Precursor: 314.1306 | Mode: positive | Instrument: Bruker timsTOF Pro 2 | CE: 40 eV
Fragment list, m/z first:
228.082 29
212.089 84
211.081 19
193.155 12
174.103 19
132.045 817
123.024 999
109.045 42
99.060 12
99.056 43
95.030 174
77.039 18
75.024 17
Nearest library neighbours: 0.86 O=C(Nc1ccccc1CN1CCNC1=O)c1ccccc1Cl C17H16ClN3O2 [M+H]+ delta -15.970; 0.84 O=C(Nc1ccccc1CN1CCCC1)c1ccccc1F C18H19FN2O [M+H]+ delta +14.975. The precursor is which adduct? [M+H]+. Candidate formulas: C14H17F2N3O3 (-1.5 ppm), C17H16FN3O2 (+2.1 ppm), C20H15N3O (+5.8 ppm), C12H22F2NO4P (-6.8 ppm), C10H21F2N5S2 (+8.6 ppm); 35 CHNOPSFCl formulas within 10 ppm. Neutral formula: C17H16FN3O2. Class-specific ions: 109.045 = fluorobenzyl. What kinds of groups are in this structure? amide; urea; benzene ring; aryl fluoride. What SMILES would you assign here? O=C(Nc1ccccc1CN1CCNC1=O)c1ccc(F)cc1.
